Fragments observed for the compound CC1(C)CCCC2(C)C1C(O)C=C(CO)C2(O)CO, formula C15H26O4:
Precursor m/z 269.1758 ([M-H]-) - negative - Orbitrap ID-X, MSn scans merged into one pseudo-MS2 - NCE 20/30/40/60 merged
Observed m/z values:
- 175.1126 <12> [C12H15O-]
- 187.1126 <8> [C13H15O-]
- 188.1203 <12> [C13H16O-]
- 191.1438 <51> [C13H19O-]
- 203.1073 <15> [C13H15O2-]
- 203.1435 <100> [C14H19O-]
- 205.1228 <21> [C13H17O2-]
- 205.1592 <8> [C14H21O-]
- 206.1307 <18> [C13H18O2-]
- 221.1539 <86> [C14H21O2-]
- 233.1537 <50> [C15H21O2-]
- 269.1746 <51> [C15H25O4-]
